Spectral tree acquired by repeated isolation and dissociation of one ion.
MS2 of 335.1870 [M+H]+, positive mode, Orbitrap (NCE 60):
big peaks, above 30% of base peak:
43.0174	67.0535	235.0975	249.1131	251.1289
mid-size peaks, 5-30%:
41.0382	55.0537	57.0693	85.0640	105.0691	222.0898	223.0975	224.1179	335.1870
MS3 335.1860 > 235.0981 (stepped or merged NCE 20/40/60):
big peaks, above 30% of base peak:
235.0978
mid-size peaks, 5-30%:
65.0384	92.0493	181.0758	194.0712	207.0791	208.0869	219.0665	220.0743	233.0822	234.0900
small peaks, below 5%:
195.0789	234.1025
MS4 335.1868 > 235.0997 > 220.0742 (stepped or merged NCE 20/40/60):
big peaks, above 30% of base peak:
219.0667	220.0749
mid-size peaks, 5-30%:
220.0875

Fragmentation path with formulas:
C20H23N4O+ -(C6H12O)-> C14H11N4+
Best-fit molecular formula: C20H22N4O
What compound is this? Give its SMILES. CCc1c(C)c(C#N)c2nc3ccccc3n2c1NCC1CCCO1
